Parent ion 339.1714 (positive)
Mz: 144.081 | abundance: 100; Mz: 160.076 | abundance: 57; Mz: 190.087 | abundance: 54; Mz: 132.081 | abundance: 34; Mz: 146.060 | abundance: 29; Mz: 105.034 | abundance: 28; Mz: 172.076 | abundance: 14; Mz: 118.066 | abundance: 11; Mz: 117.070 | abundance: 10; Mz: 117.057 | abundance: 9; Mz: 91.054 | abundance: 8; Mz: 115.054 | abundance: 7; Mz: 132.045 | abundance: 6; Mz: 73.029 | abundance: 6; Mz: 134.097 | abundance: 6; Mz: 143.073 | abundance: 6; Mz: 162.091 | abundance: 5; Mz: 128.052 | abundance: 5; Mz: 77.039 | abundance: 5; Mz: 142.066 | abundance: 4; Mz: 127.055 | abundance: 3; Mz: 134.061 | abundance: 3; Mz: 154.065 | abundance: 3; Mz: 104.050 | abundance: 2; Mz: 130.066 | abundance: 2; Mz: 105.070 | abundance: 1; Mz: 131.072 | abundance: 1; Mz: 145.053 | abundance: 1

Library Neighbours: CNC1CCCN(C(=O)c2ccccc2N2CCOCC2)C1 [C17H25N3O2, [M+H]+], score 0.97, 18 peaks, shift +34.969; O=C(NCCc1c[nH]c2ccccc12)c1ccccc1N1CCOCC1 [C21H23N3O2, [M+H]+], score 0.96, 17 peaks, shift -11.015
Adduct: [M+H]+
Neutral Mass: 338.1630
Candidate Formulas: C14H28Cl2N4O (+0.3 ppm), C20H22N2O3 (+3.2 ppm), C10H20F6N6 (-3.7 ppm); 44 CHNOPSFCl formulas within 10 ppm
Formula: C20H22N2O3
Fragments: 190.087 C11H12NO2+, 160.076 C10H10NO+, 144.081 C10H10N+
Groups: amide; aniline nitrogen; benzene ring; morpholine
Smiles: O=C(c1ccccc1N1CCOCC1)N1CCOc2ccccc2C1
Instrument: Bruker timsTOF Pro 2
Collision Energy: 40 eV
Ccs: 170.9
